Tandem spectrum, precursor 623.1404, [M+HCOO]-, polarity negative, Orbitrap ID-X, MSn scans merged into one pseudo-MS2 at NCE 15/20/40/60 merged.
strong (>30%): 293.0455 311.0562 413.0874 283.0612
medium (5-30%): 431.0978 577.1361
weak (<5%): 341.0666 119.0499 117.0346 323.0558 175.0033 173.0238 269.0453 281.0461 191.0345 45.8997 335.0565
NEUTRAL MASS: 578.1424
PRECURSOR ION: C31H27O14-
NEUTRAL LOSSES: CH2O2 (formic acid from the adduct) to 577.1361
FORMULA: C30H26O12
CLASS: Phenylpropanoids and polyketides > Flavonoids
NP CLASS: Shikimates and Phenylpropanoids > Flavonoids
NAME: Vitexin 2''-O-p-coumarate
SMILES: c1(-c2ccc(O)cc2)cc(=O)c2c(O)cc(O)c(C3OC(CO)C(O)C(O)C3OC(=O)C=Cc3ccc(O)cc3)c2o1
MAIN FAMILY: Fabaceae
